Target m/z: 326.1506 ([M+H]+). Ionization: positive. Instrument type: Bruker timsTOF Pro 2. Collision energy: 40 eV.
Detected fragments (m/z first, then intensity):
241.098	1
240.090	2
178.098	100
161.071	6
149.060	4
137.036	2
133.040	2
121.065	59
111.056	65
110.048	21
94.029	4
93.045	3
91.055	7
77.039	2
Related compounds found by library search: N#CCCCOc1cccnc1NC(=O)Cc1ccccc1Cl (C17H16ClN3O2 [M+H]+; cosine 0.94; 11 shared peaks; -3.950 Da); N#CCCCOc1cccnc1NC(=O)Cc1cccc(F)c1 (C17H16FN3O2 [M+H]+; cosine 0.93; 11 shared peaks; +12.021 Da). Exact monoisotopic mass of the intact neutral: 325.1426. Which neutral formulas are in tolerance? C11H19N9OS (0.0 ppm), C11H25ClN5O2P (-0.4 ppm), C13H22F3N3OS (-0.8 ppm), C18H19N3O3 (+2.1 ppm), C14H25ClFNO4 (-7.0 ppm); 38 CHNOPSFCl formulas within 10 ppm. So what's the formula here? C18H19N3O3. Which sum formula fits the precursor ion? C18H20N3O3+. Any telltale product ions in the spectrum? 91.055 = benzyl/tropylium. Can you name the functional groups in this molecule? amide, methoxy, nitrile, benzene ring, pyridine. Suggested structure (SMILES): COc1cccc(CC(=O)Nc2ncccc2OCCCC#N)c1.
